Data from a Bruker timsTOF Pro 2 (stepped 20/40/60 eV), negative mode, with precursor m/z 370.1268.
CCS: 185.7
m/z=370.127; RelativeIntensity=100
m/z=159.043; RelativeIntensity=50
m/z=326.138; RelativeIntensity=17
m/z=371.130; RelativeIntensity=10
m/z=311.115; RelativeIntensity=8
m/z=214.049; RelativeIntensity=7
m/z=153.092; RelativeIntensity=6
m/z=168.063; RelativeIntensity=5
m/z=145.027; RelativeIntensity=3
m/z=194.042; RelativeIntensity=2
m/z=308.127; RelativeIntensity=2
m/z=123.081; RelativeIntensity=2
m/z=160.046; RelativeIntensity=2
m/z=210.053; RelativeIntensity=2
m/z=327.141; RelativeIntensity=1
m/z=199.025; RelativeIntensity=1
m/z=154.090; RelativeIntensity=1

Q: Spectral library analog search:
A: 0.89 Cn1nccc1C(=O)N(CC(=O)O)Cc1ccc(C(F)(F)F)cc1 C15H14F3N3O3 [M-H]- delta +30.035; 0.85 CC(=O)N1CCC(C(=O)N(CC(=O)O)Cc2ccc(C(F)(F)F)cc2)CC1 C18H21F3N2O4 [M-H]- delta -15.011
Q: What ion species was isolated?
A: [M-H]-
Q: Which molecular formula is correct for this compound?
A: C18H20F3NO4
Q: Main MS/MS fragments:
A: 326.138 C17H19F3NO2-, 311.115 C16H16F3NO2-, 159.043 C8H6F3-
Q: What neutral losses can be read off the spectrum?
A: CO2 (carbon dioxide) to 326.138
Q: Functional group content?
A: carboxylic acid; amide; benzene ring; trifluoromethyl
Q: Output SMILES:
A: O=C(O)CN(Cc1ccc(C(F)(F)F)cc1)C(=O)C1CC12CCOCC2
